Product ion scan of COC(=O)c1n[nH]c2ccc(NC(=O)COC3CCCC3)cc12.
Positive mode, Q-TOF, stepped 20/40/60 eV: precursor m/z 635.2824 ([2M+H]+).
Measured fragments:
mz: 160.0506,192.0772,218.0565,250.0824,286.1186,318.1448
height: 2,4,100,43,56,82
assignment: C8H6N3O+,C9H10N3O2+,C10H8N3O3+,C11H12N3O4+,C15H16N3O3+,C16H20N3O4+
CCS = 277.4
